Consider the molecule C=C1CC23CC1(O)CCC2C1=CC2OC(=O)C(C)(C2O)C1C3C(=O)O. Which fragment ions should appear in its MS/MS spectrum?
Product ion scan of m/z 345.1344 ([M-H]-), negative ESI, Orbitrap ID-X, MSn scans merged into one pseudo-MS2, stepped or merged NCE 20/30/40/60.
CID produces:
>30%: 143.086	221.133	239.143
5-30%: 71.050	273.148	283.132	197.097	345.132	205.102
<5%: 57.034	219.117	83.050
